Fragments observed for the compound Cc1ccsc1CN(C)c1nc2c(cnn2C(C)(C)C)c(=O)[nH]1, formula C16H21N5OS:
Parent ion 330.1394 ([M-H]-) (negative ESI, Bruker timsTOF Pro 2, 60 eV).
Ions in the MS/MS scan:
DOMINANT (30-100%) at m/z 133.015 [C5HN4O-], 149.035, 163.049 [C6H5N5O-], 164.057 [C6H6N5O-].
INTERMEDIATE (5-30%) at m/z 106.028, 121.051, 135.031 [C5H3N4O-], 162.042 [C6H4N5O-], 220.120 [C10H14N5O-].
MINOR (0-5%) at m/z 107.036 [C4H3N4-], 109.028, 160.027 [C6H2N5O-], 174.042 [C7H4N5O-], 176.057 [C7H6N5O-], 190.072, 225.065, 258.044 [C11H8N5OS-].
CCS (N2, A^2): 183.4
